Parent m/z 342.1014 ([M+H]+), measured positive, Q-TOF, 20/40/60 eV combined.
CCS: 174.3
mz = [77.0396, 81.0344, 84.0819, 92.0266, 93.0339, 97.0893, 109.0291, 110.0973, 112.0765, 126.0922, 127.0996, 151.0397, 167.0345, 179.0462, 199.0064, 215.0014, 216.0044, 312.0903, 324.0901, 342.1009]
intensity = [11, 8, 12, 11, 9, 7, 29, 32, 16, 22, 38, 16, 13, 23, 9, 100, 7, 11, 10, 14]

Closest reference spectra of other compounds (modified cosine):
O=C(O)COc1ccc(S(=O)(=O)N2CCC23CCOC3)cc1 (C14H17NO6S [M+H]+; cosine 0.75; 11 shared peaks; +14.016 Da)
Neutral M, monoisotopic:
341.0933
So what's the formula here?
C15H19NO6S
Which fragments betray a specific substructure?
77.0396 = phenyl
Detected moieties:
carboxylic acid; sulfonamide; benzene ring
Enter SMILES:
O=C(O)COc1ccc(S(=O)(=O)NC23CC2COC3(C)C)cc1
